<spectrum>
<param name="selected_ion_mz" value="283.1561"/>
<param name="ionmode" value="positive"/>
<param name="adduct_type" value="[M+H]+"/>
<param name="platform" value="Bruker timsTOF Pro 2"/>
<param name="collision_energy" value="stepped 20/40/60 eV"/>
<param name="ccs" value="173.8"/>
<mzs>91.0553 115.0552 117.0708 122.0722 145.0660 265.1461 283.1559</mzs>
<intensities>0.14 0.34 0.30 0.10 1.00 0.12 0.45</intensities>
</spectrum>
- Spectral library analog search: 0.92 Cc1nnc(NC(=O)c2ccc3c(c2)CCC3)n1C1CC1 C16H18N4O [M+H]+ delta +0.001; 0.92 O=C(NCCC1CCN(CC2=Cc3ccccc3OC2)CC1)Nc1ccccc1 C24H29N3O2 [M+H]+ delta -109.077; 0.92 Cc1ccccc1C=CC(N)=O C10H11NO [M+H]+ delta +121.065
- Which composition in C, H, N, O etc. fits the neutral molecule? C16H18N4O
- Product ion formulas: 265.1461 C16H17N4+, 145.0660 C10H9O+, 122.0722 C6H8N3+, 117.0708 C9H9+, 115.0552 C9H7+, 91.0553 C7H7+
- Structure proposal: CC(NC(=O)c1ccc2c(c1)CCC2)c1nccc(N)n1
